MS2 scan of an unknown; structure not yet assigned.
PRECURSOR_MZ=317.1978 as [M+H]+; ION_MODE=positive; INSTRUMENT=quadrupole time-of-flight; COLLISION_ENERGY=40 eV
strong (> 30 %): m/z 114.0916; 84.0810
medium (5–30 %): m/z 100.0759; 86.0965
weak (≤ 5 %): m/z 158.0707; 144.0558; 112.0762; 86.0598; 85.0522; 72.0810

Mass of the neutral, [M+H]+ basis: 317.1978 - 1.0073 = 316.1905 Da
Formula: C17H24N4O2, +1.9 ppm, RDBE 8 (one of 18 candidates at 10 ppm).
Reading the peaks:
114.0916 C6H12NO+, loss of C11H13N3O
100.0759 C5H10NO+, loss of C12H15N3O; methylene-morpholinium
86.0965 C5H12N+, loss of C12H13N3O2
84.0810 C5H10N+, loss of C12H15N3O2
72.0810 C4H10N+, loss of C13H15N3O2
Pretty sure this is CCCNc1ccc(C#N)cc1NC(=O)C1CN(CC)CCO1 - formula checks out as C17H24N4O2.
